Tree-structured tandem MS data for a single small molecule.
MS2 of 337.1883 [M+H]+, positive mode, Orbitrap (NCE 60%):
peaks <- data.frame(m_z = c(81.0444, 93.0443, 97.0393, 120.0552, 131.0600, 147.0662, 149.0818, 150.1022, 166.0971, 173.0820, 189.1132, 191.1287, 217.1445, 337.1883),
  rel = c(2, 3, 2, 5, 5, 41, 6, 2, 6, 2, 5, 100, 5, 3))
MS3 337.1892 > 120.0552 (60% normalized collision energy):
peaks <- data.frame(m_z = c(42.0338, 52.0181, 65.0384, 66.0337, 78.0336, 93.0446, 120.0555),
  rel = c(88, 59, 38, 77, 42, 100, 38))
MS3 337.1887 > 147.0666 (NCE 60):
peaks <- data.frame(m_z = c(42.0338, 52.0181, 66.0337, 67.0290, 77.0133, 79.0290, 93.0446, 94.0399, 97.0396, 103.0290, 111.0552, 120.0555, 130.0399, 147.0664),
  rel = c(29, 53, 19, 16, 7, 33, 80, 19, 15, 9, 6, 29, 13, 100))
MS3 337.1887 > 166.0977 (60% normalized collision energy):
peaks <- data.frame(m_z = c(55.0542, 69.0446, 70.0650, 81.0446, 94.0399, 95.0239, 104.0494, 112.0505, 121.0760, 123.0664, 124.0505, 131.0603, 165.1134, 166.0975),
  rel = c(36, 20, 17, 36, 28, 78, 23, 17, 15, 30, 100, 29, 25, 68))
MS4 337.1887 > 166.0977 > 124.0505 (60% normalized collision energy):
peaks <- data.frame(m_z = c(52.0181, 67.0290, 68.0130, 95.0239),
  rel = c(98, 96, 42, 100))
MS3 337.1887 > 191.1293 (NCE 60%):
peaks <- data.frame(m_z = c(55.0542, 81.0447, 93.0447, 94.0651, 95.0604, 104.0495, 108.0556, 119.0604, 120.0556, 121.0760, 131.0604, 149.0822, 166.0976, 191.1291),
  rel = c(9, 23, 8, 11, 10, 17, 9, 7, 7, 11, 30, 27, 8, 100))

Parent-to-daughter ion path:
C17H21N8+ -(C11H15N5)-> C6H6N3+
C17H21N8+ -(C10H14N4)-> C7H7N4+
C17H21N8+ -(C7H6N4)-> C10H15N4+
Formula: C17H20N8
Smiles: N#Cc1nccnc1N1CCN(c2nccc(N3CCCC3)n2)CC1
